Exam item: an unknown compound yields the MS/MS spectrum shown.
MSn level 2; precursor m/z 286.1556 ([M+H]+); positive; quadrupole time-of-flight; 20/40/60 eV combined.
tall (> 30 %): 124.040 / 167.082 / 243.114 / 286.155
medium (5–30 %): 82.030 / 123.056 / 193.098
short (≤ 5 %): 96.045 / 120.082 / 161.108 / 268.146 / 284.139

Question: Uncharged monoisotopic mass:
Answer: 285.1477
Question: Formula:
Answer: C16H19N3O2
Question: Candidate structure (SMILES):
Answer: C1CN(C(=O)c2nc(C)oc2C)CCN1c1ccccc1
